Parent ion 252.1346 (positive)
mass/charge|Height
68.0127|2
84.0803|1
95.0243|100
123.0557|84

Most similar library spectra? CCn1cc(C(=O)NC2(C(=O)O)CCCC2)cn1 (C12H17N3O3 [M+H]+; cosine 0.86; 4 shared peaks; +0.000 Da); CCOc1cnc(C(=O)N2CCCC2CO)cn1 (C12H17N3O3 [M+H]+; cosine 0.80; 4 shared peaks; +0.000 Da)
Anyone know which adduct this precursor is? [M+H]+
Formula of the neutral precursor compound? C12H17N3O3
Assign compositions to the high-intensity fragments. 123.0557 C6H7N2O+, 95.0243 C4H3N2O+
Detected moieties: carboxylic acid, amide, pyrrolidine, pyrazole
Molecular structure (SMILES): CCn1cc(C(=O)N2CCC(C)(C(=O)O)C2)cn1
Which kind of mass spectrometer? Bruker timsTOF Pro 2
Which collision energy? 40 eV
Collision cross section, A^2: 157.3
